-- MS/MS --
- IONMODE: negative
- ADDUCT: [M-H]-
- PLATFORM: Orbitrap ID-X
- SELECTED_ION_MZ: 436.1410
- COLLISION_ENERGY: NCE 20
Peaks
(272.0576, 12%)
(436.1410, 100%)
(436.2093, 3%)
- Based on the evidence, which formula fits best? C22H20FN5O4
- Ring/double-bond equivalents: 15
- List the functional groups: methoxy; benzene ring; pyrimidine; aryl fluoride
- Suggested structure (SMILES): COc1ccc(CCNc2ncc3c(=O)n(-c4cccc(F)c4)c(=O)[nH]c3n2)cc1OC
